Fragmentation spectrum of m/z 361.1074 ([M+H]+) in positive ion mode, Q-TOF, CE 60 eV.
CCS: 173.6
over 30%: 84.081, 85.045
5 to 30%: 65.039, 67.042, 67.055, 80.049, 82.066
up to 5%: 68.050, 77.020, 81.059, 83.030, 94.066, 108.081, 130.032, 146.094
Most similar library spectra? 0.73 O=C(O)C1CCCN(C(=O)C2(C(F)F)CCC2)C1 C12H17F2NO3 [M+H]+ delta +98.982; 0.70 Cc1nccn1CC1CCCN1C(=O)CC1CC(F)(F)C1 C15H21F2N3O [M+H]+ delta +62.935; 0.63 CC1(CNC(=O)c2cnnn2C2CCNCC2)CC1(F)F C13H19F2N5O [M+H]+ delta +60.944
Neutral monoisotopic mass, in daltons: 360.0989
Possible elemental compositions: C15H16N6O3S (-0.9 ppm), C11H20F3N4O2PS (+1.3 ppm), C11H18F6O6 (-1.8 ppm), C12H22F2N2O4S2 (+3.4 ppm), C10H11F3N10O2 (-4.8 ppm); 119 CHNOPSFCl formulas within 10 ppm
Which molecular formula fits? C12H22F2N2O4S2
Precursor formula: C12H23F2N2O4S2+
Which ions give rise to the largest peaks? 85.045 C5H6F+; 84.081 C5H10N+; 82.066 C5H8N+
Tentative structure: CN(C)S(=O)(=O)C1CCCN(S(=O)(=O)CC2CC(F)(F)C2)C1
